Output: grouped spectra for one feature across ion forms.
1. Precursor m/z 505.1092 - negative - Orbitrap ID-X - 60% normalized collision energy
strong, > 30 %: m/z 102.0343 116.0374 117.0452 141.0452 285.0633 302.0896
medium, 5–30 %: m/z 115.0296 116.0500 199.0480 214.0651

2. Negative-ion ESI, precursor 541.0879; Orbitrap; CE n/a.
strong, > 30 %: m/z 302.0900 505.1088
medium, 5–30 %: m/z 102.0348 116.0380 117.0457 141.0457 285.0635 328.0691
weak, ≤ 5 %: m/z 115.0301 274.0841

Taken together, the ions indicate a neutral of 506.1165 from 505.1092 as [M-H]-; 506.1185 from 541.0879 as [M+Cl]-.
1. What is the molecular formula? C24H16F6N4O2
2. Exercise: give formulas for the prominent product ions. from the [M-H]- precursor, 302.0896 C16H11F3N3-; 285.0633 C16H8F3N2-; 117.0452 C7H5N2-; 116.0374 C7H4N2-; 102.0343 C7H4N-
3. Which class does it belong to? Phenylpropanoids and polyketides > Stilbenes
4. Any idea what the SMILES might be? N#Cc1ccc(CC(=NNC(=O)Nc2ccc(OC(F)(F)F)cc2)c2cccc(C(F)(F)F)c2)cc1
5. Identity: Metaflumizone
